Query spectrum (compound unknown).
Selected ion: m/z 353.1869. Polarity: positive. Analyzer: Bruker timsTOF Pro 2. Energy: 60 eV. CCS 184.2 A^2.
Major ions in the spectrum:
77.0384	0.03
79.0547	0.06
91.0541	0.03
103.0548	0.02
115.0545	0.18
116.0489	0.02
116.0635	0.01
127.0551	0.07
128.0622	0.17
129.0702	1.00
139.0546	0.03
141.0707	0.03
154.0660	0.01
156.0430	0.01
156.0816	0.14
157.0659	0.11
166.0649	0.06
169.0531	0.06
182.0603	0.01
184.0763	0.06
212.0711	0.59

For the [M+H]+ case the neutral comes to 353.1869 - 1.0073 = 352.1796 Da.
47 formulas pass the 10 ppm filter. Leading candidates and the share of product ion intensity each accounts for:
C14H24N8OS +0.7 ppm, 97%
C21H24N2O3 +2.6 ppm, 99%
C11H22F2N8O3 +3.8 ppm, 77%
C16H25ClN6O +5.1 ppm, 92%
C15H25N6O2P +5.6 ppm, 97%
Of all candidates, C21H24N2O3 explains the product ions best (+2.6 ppm, RDBE 11).
Working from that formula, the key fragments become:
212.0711 C13H10NO2+, loss of C8H15NO
184.0763 C12H10NO+, loss of C9H15NO2
169.0531 C11H7NO+, loss of C10H18NO2
166.0649 C12H8N+, loss of C9H17NO3
156.0816 C11H10N+, loss of C10H15NO3
91.0541 C7H7+, loss of C14H18N2O3
79.0547 C6H7+, loss of C15H18N2O3
Pieces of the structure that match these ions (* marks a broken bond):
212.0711 *C(=O)c1cc(-c2ccccc2)c(C)[nH]c1=O
184.0763 *c1cc(-c2ccccc2)c(C)[nH]c1=O
169.0531 *c1[nH]c(=O)c(*)cc1-c1ccccc1
79.0547 *c1ccccc1
Candidate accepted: Cc1[nH]c(=O)c(C(=O)NCCC2CC3CCC2O3)cc1-c1ccccc1, C21H24N2O3.
